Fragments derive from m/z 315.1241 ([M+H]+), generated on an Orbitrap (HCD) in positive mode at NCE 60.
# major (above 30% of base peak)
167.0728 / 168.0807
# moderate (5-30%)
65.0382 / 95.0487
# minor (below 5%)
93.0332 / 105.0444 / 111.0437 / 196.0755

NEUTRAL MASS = 314.1168
FORMULA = C19H14N4O
RDBE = 15
SMILES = O=C(N(c1ccccc1)c1ccccc1)n1nnc2ccccc21
